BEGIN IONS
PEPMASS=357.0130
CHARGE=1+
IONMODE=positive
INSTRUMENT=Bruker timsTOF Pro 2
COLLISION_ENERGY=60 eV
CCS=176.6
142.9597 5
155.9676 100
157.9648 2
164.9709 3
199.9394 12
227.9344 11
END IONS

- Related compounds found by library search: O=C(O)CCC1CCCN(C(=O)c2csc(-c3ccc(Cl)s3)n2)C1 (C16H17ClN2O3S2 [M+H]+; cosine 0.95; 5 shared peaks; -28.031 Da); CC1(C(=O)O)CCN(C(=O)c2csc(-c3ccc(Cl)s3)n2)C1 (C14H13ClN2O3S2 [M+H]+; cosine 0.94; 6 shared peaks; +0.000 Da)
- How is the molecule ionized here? [M+H]+
- Formulas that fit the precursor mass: C14H13ClN2O3S2 (+0.3 ppm), C10H17ClF3O2PS2 (+2.5 ppm), C9H13ClF4N2O2S2 (+4.0 ppm), C10H9ClN8OS2 (+7.9 ppm); 166 CHNOPSFCl formulas within 10 ppm
- Molecular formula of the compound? C14H13ClN2O3S2
- For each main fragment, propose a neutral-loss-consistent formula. 227.9344 C8H3ClNOS2+; 199.9394 C7H3ClNS2+; 164.9709 C7H3NS2+
- What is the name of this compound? (3R)-1-[2-(5-chlorothiophen-2-yl)-1,3-thiazole-4-carbonyl]piperidine-3-carboxylic acid
- Molecular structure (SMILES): O=C(O)C1CCCN(C(=O)c2csc(-c3ccc(Cl)s3)n2)C1
